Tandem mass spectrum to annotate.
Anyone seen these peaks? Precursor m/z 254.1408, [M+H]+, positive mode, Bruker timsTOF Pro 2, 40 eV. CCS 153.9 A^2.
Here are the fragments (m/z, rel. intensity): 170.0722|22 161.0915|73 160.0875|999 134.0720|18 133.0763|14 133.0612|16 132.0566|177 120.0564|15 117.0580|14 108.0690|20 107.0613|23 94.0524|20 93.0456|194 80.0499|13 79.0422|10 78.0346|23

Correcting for [M+H]+, the parent compound comes out at 254.1408 - 1.0073 = 253.1335 Da.
My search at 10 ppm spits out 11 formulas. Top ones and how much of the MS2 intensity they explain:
C11H16FN5O -1.4 ppm, 93%
C14H15N5 +3.1 ppm, 95%
C13H20ClN3 -4.2 ppm, 22%
C8H17F2N5O2 -6.0 ppm, 9%
C9H21FN3O2P -8.0 ppm, 8%
Coverage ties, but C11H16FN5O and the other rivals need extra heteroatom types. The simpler C14H15N5 is right (+3.1 ppm; RDBE 10).
Main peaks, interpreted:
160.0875 C9H10N3+, loss of C5H6N2
132.0566 C7H6N3+, loss of C7H10N2
93.0456 C5H5N2+, loss of C9H11N3
Fragmentation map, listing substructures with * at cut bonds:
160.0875 *CCCc1nnc2ccccn12
132.0566 *Cc1nnc2ccccn12
93.0456 *Nc1ccccn1
Identified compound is N-(3-{[1,2,4]triazolo[4,3-a]pyridin-3-yl}propyl)pyridin-2-amine; C14H15N5; c1cccc2nnc(CCCNc3ccccn3)n12
